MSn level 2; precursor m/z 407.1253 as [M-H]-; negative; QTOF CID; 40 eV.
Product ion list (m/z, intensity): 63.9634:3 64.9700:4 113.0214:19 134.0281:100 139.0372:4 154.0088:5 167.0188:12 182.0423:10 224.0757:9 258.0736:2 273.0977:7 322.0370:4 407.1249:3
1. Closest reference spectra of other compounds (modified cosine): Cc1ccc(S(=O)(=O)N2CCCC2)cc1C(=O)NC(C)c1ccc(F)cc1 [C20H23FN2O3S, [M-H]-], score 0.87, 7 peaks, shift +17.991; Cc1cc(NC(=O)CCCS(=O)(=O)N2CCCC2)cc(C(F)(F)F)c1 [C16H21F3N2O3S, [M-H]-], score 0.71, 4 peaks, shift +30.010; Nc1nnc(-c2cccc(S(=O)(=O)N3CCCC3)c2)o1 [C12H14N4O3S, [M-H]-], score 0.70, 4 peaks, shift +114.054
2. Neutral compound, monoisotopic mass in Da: 408.1319
3. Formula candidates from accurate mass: C20H22F2N2O3S (+1.6 ppm), C10H20F4N8O3S (+2.6 ppm), C15H26ClF4N2O2P (-7.5 ppm), C17H24ClF3N4S (-9.0 ppm), C23H18F2N2O3 (+9.9 ppm); 188 CHNOPSFCl formulas within 10 ppm
4. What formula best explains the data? C20H22F2N2O3S
5. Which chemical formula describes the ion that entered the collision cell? C20H21F2N2O3S-
6. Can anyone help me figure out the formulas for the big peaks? 322.0370 C15H10F2NO3S-; 182.0423 C9H6F2NO-; 139.0372 C8H5F2-; 134.0281 C4H8NO2S-; 113.0214 C6H3F2-; 64.9700 HO2S-; 63.9634 O2S-
7. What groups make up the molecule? amide, sulfonamide, benzene ring, pyrrolidine, aryl fluoride
8. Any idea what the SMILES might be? Cc1ccc(S(=O)(=O)N2CCCC2)cc1C(=O)NC(C)c1ccc(F)c(F)c1
